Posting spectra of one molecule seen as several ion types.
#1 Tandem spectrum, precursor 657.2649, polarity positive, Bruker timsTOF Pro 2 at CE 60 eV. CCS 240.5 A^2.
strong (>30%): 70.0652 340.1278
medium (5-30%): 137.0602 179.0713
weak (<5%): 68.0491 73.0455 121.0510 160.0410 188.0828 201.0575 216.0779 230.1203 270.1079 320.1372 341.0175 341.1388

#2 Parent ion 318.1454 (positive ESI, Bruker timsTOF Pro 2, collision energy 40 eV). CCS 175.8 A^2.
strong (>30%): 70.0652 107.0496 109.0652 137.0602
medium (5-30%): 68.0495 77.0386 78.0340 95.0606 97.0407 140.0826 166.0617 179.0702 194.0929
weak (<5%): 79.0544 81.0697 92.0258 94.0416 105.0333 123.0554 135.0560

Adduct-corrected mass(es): 317.1378 from 657.2649 as [2M+Na]+, 317.1381 from 318.1454 as [M+H]+.
{"formula": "C16H19N3O4", "fragments": "from the [2M+Na]+ precursor, 340.1278 C16H19N3NaO4+, 179.0713 C10H11O3+, 137.0602 C8H9O2+, 70.0652 C4H8N+", "smiles": "COc1ccc(OCCC(=O)N2CCCC2c2ncon2)cc1"}
